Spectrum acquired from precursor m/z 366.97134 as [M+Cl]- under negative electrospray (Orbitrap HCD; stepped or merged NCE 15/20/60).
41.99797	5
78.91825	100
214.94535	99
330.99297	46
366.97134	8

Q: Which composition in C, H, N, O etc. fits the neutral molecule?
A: C11H13BrN2O5
Q: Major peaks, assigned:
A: 330.99297 C11H12BrN2O5-; 214.94535 C6H4BrN2O2-; 78.91825 Br-
Q: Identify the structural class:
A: Pyrimidine nucleosides / Pyrimidine 2-deoxyribonucleosides
Q: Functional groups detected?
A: alcohol; pyrimidine
Q: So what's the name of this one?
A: Brivudine
Q: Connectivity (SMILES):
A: O=c1[nH]c(=O)n(C2CC(O)C(CO)O2)cc1C=CBr
